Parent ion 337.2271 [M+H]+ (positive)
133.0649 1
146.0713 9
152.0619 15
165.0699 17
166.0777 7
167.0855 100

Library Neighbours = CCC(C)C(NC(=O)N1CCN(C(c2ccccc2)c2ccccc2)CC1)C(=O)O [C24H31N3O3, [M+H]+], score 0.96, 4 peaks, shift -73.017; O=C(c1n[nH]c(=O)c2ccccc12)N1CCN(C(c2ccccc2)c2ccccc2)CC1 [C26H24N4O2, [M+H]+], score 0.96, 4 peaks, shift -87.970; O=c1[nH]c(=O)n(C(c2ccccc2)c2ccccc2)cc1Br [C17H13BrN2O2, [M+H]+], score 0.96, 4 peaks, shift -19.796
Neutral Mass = 336.2202
Formula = C22H28N2O
Fragments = 167.0855 C13H11+, 166.0777 C13H10+, 165.0699 C13H9+
Groups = amide; tertiary amine; benzene ring; pyrrolidine
Smiles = CC(C)(C)NC(=O)C1CCN(C(c2ccccc2)c2ccccc2)C1
Instrument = Orbitrap ID-X
Collision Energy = NCE 60
